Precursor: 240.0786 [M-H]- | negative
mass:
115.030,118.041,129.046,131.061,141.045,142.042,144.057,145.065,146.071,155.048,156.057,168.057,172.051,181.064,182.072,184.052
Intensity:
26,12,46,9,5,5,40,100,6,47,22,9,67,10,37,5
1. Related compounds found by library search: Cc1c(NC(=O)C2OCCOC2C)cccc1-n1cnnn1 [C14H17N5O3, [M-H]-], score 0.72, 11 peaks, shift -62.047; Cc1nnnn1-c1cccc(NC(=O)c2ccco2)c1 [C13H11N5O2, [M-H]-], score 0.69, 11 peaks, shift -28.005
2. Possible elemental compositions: C13H11N3O2 (+3.1 ppm), C7H13F2N3O4 (-6.4 ppm), C8H17FNO4P (-8.5 ppm); 14 CHNOPSFCl formulas within 10 ppm
3. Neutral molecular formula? C13H11N3O2
4. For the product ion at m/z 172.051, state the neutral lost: C4H4O
5. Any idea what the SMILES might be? Cc1nc2cc(NC(=O)c3ccco3)ccc2[nH]1
6. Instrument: Bruker timsTOF Pro 2
7. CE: 60 eV
